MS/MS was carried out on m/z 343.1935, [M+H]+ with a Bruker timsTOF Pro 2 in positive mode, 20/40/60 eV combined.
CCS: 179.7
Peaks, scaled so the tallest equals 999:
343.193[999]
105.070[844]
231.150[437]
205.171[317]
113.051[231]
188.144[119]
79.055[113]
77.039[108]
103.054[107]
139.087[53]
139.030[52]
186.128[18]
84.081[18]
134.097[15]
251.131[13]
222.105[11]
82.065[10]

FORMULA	C19H23FN4O
RDBE	10
SMILES	O=C(NCC1CCN(CCc2ccccc2)C1)Nc1ccncc1F
